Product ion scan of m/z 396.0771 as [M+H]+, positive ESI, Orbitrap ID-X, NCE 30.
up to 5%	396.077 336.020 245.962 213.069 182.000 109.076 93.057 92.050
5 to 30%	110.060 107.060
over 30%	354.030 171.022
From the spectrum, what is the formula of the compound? C17H18ClN3O4S. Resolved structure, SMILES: c1cccc(CN(C(C)C)S(=O)(=O)c2cc3c(cc2Cl)NC(=O)CO3)n1.
